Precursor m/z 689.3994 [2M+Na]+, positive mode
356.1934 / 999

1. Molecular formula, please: C18H27N3O3
2. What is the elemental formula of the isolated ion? C36H54N6NaO6+
3. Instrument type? Bruker timsTOF Pro 2
4. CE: 60 eV
5. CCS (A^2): 264.5
